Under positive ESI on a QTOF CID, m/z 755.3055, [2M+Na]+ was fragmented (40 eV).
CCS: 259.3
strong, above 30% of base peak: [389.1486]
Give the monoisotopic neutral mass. 366.1580. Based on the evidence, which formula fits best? C21H22N2O4.
